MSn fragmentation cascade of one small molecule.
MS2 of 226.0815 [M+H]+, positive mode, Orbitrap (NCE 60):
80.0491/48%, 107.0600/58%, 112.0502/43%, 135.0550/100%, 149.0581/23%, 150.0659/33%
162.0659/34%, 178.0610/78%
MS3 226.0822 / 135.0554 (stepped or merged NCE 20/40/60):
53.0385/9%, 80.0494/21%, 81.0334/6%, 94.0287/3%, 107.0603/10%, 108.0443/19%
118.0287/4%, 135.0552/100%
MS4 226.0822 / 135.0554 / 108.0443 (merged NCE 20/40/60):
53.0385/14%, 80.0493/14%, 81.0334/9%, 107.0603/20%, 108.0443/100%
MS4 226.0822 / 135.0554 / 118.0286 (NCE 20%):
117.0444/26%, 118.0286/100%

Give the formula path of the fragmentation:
C9H12N3O4+, minus C2H5NO3 gives C7H7N2O+, minus CHN gives C6H6NO+
C9H12N3O4+, minus C2H5NO3 gives C7H7N2O+, minus H3N gives C7H4NO+
formula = C9H11N3O4
class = Organic oxygen compounds > Organooxygen compounds > Ethers
smiles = N=c1ccn2c(n1)OC1C(O)C(CO)OC12
